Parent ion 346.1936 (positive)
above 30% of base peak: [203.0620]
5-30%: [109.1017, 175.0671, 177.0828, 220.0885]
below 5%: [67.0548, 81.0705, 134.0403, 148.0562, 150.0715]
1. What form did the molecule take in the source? [M+H]+
2. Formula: C19H24FN3O2
3. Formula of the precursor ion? C19H25FN3O2+
4. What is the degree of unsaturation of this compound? 9
5. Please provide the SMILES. Cn1cc(-c2ccc(F)c(C(=O)NCC3(C)CCCCC3O)c2)cn1
6. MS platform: Bruker timsTOF Pro 2
7. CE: 40 eV
8. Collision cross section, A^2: 187.9
